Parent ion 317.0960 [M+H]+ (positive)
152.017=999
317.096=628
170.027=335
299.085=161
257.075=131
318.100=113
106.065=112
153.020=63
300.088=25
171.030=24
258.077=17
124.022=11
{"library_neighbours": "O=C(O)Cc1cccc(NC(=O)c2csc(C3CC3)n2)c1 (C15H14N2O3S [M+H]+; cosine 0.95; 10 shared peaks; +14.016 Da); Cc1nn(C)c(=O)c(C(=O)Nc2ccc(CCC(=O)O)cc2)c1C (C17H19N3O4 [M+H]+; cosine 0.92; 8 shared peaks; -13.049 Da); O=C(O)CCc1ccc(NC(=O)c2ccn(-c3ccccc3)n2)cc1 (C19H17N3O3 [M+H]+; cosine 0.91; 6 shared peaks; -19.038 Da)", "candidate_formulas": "C14H10F2N6O (+1.0 ppm), C16H16N2O3S (+1.8 ppm), C12H16N2O8 (-6.1 ppm), C8H15ClF2N6O3 (+7.9 ppm); 64 CHNOPSFCl formulas within 10 ppm", "formula": "C16H16N2O3S", "fragments": "299.085 C16H15N2O2S+, 257.075 C14H13N2OS+, 152.017 C7H6NOS+, 106.065 C7H8N+", "smiles": "O=C(O)CCc1ccc(NC(=O)c2csc(C3CC3)n2)cc1", "instrument": "Bruker timsTOF Pro 2", "collision_energy": "20 eV", "ccs": "170.1"}
